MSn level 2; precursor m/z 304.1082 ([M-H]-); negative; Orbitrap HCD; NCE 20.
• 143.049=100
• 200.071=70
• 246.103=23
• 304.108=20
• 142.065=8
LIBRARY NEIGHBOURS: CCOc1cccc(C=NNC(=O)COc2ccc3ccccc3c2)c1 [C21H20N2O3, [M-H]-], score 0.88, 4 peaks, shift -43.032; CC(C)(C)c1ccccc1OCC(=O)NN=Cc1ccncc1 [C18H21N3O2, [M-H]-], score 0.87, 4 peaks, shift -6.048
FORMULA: C18H15N3O2
PRECURSOR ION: C18H14N3O2-
SMILES: O=C(COc1cccc2ccccc12)NN=Cc1cccnc1
NAME: 2-(1-Naphthyloxy)-N'-(3-pyridylmethylene)acethydrazide
